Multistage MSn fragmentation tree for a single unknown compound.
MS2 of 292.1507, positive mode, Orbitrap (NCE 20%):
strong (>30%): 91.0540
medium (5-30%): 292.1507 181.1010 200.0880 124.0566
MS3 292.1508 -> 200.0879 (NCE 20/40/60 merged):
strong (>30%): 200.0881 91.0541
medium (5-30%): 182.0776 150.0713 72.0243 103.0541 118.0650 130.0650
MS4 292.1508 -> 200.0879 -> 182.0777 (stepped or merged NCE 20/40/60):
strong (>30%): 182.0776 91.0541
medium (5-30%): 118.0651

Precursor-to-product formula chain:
C17H20F2NO+ -(C7H8)-> C10H12F2NO+ -(H2O)-> C10H10F2N+
- Which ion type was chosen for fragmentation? [M+H]+
- From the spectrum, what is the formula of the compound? C17H19F2NO
- SMILES: OCC(F)(F)CN(Cc1ccccc1)Cc1ccccc1
- State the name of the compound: 3-(dibenzylamino)-2,2-difluoropropan-1-ol
